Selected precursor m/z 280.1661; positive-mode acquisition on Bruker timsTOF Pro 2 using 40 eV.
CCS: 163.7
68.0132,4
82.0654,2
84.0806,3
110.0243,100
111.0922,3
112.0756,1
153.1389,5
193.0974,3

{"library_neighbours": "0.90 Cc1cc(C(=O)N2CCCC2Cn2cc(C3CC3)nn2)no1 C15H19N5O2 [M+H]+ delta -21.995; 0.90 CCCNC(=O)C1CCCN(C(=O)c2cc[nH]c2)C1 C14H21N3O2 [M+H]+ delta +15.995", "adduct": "[M+H]+", "formula": "C14H21N3O3", "fragments": "153.1389 C9H17N2+; 111.0922 C6H11N2+; 110.0243 C5H4NO2+; 84.0806 C5H10N+; 68.0132 C3H2NO+", "groups": "amide, piperidine", "name": "1-(5-methyl-1,3-oxazole-4-carbonyl)-N-propylpiperidine-3-carboxamide", "smiles": "C(C)CNC(=O)C1CCCN(C(=O)c2ncoc2C)C1"}
